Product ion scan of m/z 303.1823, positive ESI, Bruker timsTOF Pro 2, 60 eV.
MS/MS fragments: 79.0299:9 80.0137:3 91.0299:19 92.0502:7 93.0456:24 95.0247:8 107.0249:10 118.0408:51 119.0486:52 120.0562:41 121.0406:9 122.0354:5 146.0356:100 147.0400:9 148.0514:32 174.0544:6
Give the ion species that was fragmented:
[M+H]+
Monoisotopic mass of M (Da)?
302.1743
If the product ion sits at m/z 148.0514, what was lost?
C9H17NO
What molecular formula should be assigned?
C16H22N4O2
Detected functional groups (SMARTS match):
amide, methoxy, pyrazole
SMILES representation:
COCCN(C(=O)c1cnn2ccncc12)C1CCC(C)C1
